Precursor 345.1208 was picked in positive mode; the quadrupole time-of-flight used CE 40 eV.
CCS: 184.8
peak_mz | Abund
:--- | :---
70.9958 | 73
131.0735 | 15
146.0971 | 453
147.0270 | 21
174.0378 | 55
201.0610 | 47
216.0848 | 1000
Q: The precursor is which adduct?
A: [M+H]+
Q: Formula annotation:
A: C17H20N4S2
Q: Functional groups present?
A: thioether; benzene ring; thiazole
Q: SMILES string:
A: Cc1nnc(SCc2csc(-c3ccc(C(C)C)cc3)n2)n1C
